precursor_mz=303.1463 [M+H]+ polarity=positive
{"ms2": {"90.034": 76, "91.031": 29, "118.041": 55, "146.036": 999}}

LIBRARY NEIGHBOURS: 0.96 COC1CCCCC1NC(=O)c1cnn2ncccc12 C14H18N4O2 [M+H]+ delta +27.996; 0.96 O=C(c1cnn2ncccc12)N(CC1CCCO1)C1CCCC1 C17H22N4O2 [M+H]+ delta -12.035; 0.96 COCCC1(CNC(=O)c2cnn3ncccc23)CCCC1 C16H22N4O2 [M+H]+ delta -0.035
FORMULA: C15H18N4O3
FRAGMENTS: 146.036 C7H4N3O+, 118.041 C6H4N3+, 90.034 C6H4N+
SMILES: O=C(NC1CC(O)C12CCOCC2)c1cnn2ncccc12
INSTRUMENT: Bruker timsTOF Pro 2
COLLISION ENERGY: 60 eV
CCS: 170.0
